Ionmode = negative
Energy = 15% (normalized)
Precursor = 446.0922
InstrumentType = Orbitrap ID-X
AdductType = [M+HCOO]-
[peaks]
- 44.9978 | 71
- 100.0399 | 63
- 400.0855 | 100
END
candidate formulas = C20H17ClFN3O3 (-0.6 ppm), C11H20ClN5O9 (-2.4 ppm), C17H18ClF2N3O4 (-3.5 ppm), C9H19ClF3N5O7 (+3.7 ppm), C16H19NO11 (-4.5 ppm); 89 CHNOPSFCl formulas within 5 ppm
formula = C20H17ClFN3O3
smiles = CC(CO)NC(=O)c1cc(-c2ccc(Cl)cc2)nn(-c2cccc(F)c2)c1=O
